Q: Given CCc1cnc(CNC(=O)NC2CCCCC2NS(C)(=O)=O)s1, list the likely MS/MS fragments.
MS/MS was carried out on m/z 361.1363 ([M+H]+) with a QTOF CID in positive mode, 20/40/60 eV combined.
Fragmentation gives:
S (30-100%)	126.0381 [C6H8NS+], 143.0646 [C6H11N2S+], 193.1016 [C7H17N2O2S+]
M (5-30%)	81.0706 [C6H9+], 99.0268, 169.0437 [C7H9N2OS+], 361.1371 [C14H25N4O3S2+]
W (0-5%)	98.0972 [C6H12N+], 176.0750 [C7H14NO2S+]
